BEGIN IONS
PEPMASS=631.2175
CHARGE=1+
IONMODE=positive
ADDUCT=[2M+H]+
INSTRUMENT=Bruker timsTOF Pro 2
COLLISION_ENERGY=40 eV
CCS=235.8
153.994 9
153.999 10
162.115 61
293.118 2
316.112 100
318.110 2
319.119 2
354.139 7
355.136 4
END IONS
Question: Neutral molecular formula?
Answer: C16H17N3O2S
Question: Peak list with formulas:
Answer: 162.115 C10H14N2+; 153.994 C6H4NO2S+
Question: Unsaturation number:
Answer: 10
Question: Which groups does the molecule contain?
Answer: amide; aniline nitrogen; benzene ring; thiophene
Question: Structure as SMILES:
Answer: c1cccc2c1N(CC)CCN2C(=O)c1cc(C(N)=O)cs1
